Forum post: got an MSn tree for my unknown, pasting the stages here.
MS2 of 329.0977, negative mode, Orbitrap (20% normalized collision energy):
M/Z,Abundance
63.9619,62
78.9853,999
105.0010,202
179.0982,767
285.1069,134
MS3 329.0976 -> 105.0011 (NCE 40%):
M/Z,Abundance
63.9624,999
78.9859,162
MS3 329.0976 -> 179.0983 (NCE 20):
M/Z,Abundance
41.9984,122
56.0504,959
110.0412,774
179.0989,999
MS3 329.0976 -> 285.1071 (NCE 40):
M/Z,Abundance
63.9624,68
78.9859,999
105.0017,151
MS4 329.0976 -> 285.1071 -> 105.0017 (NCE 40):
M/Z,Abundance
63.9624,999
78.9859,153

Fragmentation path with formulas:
C14H18FN2O4S- -(C11H13FN2O2)-> C3H5O2S-
C14H18FN2O4S- -(C4H6O4S)-> C10H12FN2-
C14H18FN2O4S- -(CO2)-> C13H18FN2O2S- -(C10H13FN2)-> C3H5O2S-
{"adduct": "[M-H]-", "formula": "C14H19FN2O4S", "smiles": "O=C(O)CS(=O)(=O)CCN1CCN(c2ccc(F)cc2)CC1"}
